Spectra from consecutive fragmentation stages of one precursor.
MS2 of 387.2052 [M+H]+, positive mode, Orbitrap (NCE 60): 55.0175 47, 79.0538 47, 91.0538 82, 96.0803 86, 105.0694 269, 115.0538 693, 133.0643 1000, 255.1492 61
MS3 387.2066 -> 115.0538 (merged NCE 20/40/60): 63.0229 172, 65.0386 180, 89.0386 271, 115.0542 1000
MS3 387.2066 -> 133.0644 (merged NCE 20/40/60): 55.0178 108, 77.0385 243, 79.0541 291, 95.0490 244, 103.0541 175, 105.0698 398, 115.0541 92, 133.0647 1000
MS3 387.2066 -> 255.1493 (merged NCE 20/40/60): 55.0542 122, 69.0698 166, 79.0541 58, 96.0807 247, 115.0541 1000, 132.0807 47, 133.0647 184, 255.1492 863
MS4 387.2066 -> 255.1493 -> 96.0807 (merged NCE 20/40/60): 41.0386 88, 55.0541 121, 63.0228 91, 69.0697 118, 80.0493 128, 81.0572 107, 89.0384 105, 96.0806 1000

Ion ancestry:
C25H27N2O2+ -(C16H20N2O2)-> C9H7+
C25H27N2O2+ -(C16H18N2O)-> C9H9O+
C25H27N2O2+ -(C9H8O)-> C16H19N2O+ -(C10H9NO)-> C6H10N+
Formula: C25H26N2O2. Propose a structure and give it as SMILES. CCC(CC)(C1=NC2c3ccccc3CC2O1)C1=NC2c3ccccc3CC2O1.
